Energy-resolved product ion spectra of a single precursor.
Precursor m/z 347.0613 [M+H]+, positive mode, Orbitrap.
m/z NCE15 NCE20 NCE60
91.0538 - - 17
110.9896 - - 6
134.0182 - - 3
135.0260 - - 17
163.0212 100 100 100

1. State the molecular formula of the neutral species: C17H15ClN2O2S
2. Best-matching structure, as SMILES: c1(CNC(=O)NCc2ccc(Cl)cc2)ccc(-c2ccsc2)o1
